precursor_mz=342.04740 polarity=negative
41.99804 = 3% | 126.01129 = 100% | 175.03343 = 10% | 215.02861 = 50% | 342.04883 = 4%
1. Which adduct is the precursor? [M-H]-
2. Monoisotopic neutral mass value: 343.0546
3. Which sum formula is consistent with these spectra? C17H14ClN3OS
4. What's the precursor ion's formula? C17H13ClN3OS-
5. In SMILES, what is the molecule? O=C(NCc1ccnc(-c2cccs2)c1)Nc1ccccc1Cl
6. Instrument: Orbitrap ID-X
7. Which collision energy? 20% (normalized)
